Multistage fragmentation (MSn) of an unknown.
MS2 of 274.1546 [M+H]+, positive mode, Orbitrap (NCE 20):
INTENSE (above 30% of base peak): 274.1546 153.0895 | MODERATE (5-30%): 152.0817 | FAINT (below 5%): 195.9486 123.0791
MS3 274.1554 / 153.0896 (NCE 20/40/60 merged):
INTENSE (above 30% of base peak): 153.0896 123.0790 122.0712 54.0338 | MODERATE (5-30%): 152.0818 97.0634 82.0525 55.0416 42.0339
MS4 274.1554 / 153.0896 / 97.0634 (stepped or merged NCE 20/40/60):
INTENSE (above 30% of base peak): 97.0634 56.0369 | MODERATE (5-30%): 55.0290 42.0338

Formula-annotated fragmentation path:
C15H20N3O2+, minus C8H9O gives C7H11N3O+, minus C3H4O gives C4H7N3+
Based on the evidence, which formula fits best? C15H19N3O2
Putative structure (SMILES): CCc1ccccc1OCc1nnc2n1CCOCC2
